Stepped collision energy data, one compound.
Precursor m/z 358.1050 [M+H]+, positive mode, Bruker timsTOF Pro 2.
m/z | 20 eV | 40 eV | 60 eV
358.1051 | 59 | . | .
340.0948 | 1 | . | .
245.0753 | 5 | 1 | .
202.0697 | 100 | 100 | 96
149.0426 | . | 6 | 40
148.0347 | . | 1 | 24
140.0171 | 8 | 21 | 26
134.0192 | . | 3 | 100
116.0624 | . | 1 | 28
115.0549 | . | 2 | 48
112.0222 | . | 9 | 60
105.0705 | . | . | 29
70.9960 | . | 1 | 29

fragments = 202.0697 C12H12NS+, 140.0171 C6H6NOS+, 112.0222 C5H6NS+
formula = C18H19N3OS2
smiles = Cc1sc(CCNC(=O)c2sc(C)nc2C)nc1-c1ccccc1
